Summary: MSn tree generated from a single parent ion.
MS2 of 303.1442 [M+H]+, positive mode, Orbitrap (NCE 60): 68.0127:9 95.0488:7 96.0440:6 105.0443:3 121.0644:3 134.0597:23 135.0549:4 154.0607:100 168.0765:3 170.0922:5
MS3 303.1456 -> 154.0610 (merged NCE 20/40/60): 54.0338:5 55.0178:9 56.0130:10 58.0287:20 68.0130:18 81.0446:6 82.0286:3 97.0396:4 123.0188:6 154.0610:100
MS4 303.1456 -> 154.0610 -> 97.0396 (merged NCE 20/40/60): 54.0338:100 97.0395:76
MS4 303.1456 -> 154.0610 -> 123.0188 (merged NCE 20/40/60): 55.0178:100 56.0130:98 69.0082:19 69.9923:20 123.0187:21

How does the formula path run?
C15H19N4O3+ -(C9H11NO)-> C6H8N3O2+ -(C2H3NO)-> C4H5N2O+
C15H19N4O3+ -(C9H11NO)-> C6H8N3O2+ -(CH5N)-> C5H3N2O2+
Deduce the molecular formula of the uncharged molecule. C15H18N4O3
Compound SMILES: CCN(N=Cc1ccc(OC)cc1)c1cc(=O)n(C)c(=O)[nH]1
